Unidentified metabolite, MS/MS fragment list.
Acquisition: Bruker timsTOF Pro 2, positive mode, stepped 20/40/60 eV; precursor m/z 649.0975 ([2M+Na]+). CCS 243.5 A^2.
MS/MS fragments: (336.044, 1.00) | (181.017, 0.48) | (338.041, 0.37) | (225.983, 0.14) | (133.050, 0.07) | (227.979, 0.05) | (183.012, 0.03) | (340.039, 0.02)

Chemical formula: C14H16ClNO3S. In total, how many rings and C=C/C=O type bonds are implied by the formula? 7. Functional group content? methoxy, benzene ring, aryl chloride. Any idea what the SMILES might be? COc1ccc(CS(=O)Cc2nc(C)c(C)o2)c(Cl)c1.
